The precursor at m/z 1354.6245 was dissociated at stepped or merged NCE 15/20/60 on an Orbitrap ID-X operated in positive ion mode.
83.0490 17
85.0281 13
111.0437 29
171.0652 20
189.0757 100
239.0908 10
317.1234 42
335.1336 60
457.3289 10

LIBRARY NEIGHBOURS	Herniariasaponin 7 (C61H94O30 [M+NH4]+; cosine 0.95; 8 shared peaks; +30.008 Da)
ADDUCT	[M+NH4]+
NEUTRAL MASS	1336.5936
FORMULA	C62H96O31
FRAGMENTS	335.1336 C14H23O9+, 317.1234 C14H21O8+, 189.0757 C8H13O5+
CLASS	Prenol lipids / Terpene glycosides
NP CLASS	Terpenoids > Triterpenoids
GROUPS	carboxylic acid, ester, alcohol, glycoside
SMILES	CC(=O)OC1C(C)OC(OC(=O)C23CCC(C)(C)CC2C2=CCC4C5(C)CC(O)C(OC6OC(C(=O)O)C(O)C(O)C6O)C(C)(C(=O)O)C5CCC4(C)C2(C)CC3)C(OC2OC(C)C(O)C(OC3OC(CO)C(O)C(O)C3O)C2O)C1OC1OC(CO)C(O)C(O)C1O
NAME	Herniariasaponin 3
REPORTED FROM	Herniaria glabra
